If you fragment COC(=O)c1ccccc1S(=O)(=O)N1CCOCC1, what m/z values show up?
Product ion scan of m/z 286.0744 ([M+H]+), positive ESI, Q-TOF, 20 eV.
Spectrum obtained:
135.0444, 0.10 (C8H7O2+); 168.9952, 0.04 (C7H5O3S+); 199.0064, 1.00 (C8H7O4S+); 201.0019, 0.04; 210.0231, 0.05 (C9H8NO3S+); 254.0484, 0.77 (C11H12NO4S+)
Ion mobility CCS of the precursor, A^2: 153.3
